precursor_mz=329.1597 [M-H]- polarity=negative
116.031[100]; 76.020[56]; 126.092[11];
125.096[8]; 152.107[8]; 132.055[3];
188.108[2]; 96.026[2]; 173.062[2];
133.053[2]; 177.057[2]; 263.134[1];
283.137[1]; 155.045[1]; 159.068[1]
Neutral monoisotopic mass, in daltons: 330.1667
Formula: C15H21F3N4O
What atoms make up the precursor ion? C15H20F3N4O-
Q: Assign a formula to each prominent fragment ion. 126.092 C7H12NO-; 125.096 C8H13O-
What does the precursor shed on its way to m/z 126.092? C8H8F3N3
Identify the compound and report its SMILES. O=C(NCc1nnc2n1CCC(C(F)(F)F)C2)C1CCCCC1
Which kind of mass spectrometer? Bruker timsTOF Pro 2
Which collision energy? 60 eV
CCS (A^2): 178.4
